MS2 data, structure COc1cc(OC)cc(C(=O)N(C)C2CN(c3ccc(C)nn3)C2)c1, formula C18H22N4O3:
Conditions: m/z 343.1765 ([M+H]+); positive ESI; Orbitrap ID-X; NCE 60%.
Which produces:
77.038:20[C6H5+] 80.049:66[C5H6N+] 93.044:90[C5H5N2+] 94.065:37 95.049:23[C6H7O+] 95.060:55[C5H7N2+] 107.060:55[C6H7N2+] 108.068:21 120.068:24[C7H8N2+] 121.076:106[C7H9N2+] 122.036:84 122.071:66[C6H8N3+] 125.059:22[C7H9O2+] 133.063:47[C7H7N3+] 137.059:57[C8H9O2+] 147.079:35[C8H9N3+] 148.086:999[C8H10N3+] 155.070:160 165.054:182[C9H9O3+] 178.086:86[C10H12NO2+]
